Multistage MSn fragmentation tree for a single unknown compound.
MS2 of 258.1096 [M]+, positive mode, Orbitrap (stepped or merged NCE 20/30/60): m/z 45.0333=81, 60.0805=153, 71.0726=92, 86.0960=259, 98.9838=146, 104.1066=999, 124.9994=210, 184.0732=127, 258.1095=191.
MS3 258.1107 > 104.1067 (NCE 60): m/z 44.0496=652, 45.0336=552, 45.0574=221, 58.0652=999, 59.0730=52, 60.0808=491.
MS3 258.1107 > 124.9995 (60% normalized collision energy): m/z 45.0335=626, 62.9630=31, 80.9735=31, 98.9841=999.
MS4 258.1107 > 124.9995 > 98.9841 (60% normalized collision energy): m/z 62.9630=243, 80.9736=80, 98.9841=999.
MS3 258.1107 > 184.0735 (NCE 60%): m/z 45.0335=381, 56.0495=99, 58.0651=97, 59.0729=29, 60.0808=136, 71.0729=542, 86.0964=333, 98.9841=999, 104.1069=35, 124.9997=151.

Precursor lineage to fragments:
C8H21NO6P+ -(C3H7O5P)-> C5H14NO+
C8H21NO6P+ -(C6H15NO2)-> C2H6O4P+ -(C2H2)-> H4O4P+
C8H21NO6P+ -(C3H6O2)-> C5H15NO4P+
1. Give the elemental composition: C8H21NO6P+
2. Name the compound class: Lipids and lipid-like molecules > Glycerophospholipids > Glycerophosphocholines
3. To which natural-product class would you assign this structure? Fatty acids > Glycerophospholipids
4. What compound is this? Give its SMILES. C[N+](C)(C)CCOP(=O)(O)OCC(O)CO
5. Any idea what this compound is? Choline Alfoscerate
6. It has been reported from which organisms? Homo sapiens, Caenorhabditis elegans
